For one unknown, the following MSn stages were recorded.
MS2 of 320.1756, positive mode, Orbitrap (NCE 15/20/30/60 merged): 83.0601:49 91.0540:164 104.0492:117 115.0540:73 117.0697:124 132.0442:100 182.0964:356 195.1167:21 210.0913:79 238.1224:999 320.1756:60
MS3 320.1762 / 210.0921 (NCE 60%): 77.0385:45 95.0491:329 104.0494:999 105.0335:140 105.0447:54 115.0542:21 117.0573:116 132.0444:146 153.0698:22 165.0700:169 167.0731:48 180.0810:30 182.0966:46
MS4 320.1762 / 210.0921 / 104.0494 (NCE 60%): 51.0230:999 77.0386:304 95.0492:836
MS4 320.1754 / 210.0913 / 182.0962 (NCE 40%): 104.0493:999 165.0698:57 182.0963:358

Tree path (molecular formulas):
C20H22N3O+, minus C6H10N2 gives C14H12NO+, minus C7H6O gives C7H6N+
C20H22N3O+, minus C6H10N2 gives C14H12NO+, minus CO gives C13H12N+
{"adduct": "[M+H]+", "formula": "C20H21N3O", "smiles": "Cc1nccn1CCC(C(N)=O)(c1ccccc1)c1ccccc1", "name": "Imidafenacin"}
